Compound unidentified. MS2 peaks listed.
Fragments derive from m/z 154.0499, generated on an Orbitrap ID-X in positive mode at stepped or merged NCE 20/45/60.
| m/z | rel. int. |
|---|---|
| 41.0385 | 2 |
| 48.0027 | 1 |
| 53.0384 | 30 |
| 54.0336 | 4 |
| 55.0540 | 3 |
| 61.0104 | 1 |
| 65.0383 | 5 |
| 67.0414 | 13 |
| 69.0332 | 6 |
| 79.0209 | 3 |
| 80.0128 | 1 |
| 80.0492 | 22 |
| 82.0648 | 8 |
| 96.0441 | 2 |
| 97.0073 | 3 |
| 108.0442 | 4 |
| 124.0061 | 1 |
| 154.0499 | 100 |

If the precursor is [M+H]+, then M = 154.0499 - 1.0073 = 153.0426 Da.
Candidates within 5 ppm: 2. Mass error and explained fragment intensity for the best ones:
C7H7NO3 +0.2 ppm, 91%
C5H9F2NS +1.6 ppm, 57%
Under C7H7NO3, m/z 108.0442 reads as C6H6NO+; under C5H9F2NS it has no valid formula.
Preferred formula C7H7NO3 -- +0.2 ppm, RDBE 5, strongest fragment support.
Product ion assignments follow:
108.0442 C6H6NO+, loss of formic acid (or H2O + CO) (CH2O2)
82.0648 C5H8N+, loss of C2O3
80.0492 C5H6N+, loss of C2H2O3
67.0414 C4H5N+, loss of C3H3O3
54.0336 C3H4N+, loss of C4H4O3
Annotation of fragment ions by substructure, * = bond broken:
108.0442 *c1ncc(C2CC2)o1
The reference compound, O=C(O)c1ncc(C2CC2)o1, has the formula C7H7NO3.
